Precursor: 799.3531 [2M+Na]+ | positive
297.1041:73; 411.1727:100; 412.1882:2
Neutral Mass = 388.1821
Formula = C21H28N2O3S
Instrument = Bruker timsTOF Pro 2
Collision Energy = 60 eV
Ccs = 224.2
